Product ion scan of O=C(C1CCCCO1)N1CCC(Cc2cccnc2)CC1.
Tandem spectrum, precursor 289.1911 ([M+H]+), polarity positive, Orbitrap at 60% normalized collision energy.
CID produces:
41.0384 94 C3H5+
43.0177 255 C2H3O+
57.0696 541 C4H9+
67.0539 655 C5H7+
85.0644 999 C5H9O+
92.0491 122 C6H6N+
134.0962 395 C9H12N+
177.1387 123 C11H17N2+
